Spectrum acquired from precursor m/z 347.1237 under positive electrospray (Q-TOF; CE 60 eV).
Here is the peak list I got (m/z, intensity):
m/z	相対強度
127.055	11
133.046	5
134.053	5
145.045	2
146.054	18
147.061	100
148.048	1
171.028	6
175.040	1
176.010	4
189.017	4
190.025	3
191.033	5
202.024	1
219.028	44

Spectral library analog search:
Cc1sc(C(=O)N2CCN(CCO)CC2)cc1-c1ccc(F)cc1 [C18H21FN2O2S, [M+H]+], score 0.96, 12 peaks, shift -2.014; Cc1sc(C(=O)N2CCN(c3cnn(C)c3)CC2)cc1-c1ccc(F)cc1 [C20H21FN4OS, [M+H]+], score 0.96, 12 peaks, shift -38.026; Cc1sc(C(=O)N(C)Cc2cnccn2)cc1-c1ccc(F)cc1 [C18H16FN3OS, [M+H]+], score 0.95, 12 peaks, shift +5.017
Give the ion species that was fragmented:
[M+H]+
Possible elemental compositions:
C11H24Cl2N4O4 (-3.0 ppm), C10H24ClFN6S2 (-3.5 ppm), C18H19FN2O2S (+3.7 ppm), C10H23FN4O4S2 (+5.6 ppm), C11H22ClF2N4O2P (+7.9 ppm); 87 CHNOPSFCl formulas within 10 ppm
Elemental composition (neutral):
C18H19FN2O2S
Major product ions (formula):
219.028 C12H8FOS+; 191.033 C11H8FS+; 190.025 C11H7FS+; 189.017 C11H6FS+
What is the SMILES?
c1(C)sc(C(=O)NC2CCC(=O)N(C)C2)cc1-c1ccc(F)cc1
